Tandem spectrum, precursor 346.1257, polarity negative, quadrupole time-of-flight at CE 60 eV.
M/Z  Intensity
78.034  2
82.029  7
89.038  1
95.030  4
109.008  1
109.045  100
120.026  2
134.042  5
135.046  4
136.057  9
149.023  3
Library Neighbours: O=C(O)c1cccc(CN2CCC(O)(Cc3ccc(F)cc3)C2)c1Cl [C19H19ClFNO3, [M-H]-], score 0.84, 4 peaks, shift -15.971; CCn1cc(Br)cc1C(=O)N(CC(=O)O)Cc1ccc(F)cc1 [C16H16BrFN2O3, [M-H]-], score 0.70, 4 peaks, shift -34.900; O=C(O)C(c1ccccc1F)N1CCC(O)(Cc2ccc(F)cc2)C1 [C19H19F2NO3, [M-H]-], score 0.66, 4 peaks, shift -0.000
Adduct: [M-H]-
Formula: C19H19F2NO3
Fragments: 136.057 C8H7FN-, 109.045 C7H6F-, 82.029 C4H4NO-
Name: 2-(4-fluorophenyl)-2-{3-[(4-fluorophenyl)methyl]-3-hydroxypyrrolidin-1-yl}acetic acid
Smiles: O=C(O)C(c1ccc(F)cc1)N1CCC(O)(Cc2ccc(F)cc2)C1
